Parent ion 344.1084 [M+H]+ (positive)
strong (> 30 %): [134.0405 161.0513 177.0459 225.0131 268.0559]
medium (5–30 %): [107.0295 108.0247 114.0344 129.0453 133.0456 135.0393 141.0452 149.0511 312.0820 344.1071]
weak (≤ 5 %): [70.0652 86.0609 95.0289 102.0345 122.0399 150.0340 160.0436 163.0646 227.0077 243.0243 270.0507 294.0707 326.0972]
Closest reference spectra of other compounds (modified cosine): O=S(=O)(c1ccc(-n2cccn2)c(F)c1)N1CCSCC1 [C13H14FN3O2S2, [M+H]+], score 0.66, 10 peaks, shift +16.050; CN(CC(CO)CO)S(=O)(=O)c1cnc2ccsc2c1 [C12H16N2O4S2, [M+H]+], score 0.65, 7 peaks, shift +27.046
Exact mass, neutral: 343.1002
Molecular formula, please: C14H18FN3O4S
Best-matching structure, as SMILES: COCC(O)CN(C)S(=O)(=O)c1ccc(-n2cccn2)c(F)c1
Chemical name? 3-fluoro-N-(2-hydroxy-3-methoxypropyl)-N-methyl-4-(1H-pyrazol-1-yl)benzene-1-sulfonamide
MS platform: Bruker timsTOF Pro 2
Energy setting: 20/40/60 eV combined
Collision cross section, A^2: 172.5
